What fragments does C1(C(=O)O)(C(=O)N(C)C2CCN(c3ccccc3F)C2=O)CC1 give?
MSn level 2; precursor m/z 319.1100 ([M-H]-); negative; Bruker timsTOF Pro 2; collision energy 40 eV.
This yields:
m/z (Th)	INTENSITY %
90.034	3
93.034	7
95.030	3
95.049	4
98.060	100
110.040	63
124.076	3
128.049	4
136.040	16
146.041	3
148.040	3
149.048	9
198.091	3
CCS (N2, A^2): 188.8
